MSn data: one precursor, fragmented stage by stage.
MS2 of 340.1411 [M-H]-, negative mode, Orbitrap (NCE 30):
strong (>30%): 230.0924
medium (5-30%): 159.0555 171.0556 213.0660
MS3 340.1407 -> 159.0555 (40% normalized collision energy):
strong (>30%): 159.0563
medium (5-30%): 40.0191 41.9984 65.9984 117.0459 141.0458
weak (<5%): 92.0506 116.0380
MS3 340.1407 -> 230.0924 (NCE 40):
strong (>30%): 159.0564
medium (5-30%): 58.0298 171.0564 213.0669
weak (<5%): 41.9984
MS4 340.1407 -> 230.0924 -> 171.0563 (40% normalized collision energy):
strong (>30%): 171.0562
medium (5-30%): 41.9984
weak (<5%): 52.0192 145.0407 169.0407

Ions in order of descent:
C17H18N5O3- -(C8H11N3O2)-> C9H7N2O-
C17H18N5O3- -(C5H6N2O)-> C12H12N3O2- -(C2H5NO)-> C10H7N2O-
State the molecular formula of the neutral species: C17H19N5O3
Assigned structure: Cc1noc(CCNC(=O)CCCc2nc(=O)c3ccccc3[nH]2)n1
